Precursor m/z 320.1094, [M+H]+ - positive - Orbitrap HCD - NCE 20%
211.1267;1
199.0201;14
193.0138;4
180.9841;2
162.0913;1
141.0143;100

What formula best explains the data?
C17H15F2NO3
Peak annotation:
199.0201 C9H5F2O3+; 141.0143 C7H3F2O+
Please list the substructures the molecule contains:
ester, amide, benzene ring, aryl fluoride
Give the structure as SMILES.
CCc1ccc(NC(=O)COC(=O)c2c(F)cccc2F)cc1
Any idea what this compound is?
[2-(4-ethylanilino)-2-oxoethyl] 2,6-difluorobenzoate
